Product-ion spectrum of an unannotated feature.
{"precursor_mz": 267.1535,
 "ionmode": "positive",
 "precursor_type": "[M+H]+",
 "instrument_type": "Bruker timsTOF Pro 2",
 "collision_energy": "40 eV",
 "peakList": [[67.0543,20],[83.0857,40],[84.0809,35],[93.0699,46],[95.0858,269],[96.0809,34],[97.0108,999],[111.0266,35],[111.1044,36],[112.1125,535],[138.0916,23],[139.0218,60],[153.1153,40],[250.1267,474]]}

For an [M+H]+ ion, the uncharged species has mass 267.1535 - 1.0073 = 266.1462 Da.
The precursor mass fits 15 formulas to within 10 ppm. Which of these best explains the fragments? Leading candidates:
C9H17F3N6 -1.7 ppm, 38%
C14H22N2OS +3.5 ppm, 100%
C7H19FN8S +9.3 ppm, 77%
C14H22N2OS is favoured by the fragmentation data (+3.5 ppm; RDBE 5).
Formulas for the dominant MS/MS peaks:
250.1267 C14H20NOS+, loss of ammonia (H3N)
139.0218 C7H7OS+, loss of C7H16N2
112.1125 C7H14N+, loss of C7H9NOS
97.0108 C5H5S+, loss of C9H18N2O
95.0858 C7H11+, loss of C7H12N2OS
Here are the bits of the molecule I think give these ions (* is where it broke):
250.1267 *CC1C(C)CCCN1C(=O)CCc1cccs1
139.0218 *C(=O)CCc1cccs1
97.0108 *Cc1cccs1
The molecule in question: 1-[2-(aminomethyl)-3-methylpiperidin-1-yl]-3-(thiophen-2-yl)propan-1-one (C14H22N2OS), SMILES CC1CCCN(C(=O)CCc2cccs2)C1CN.
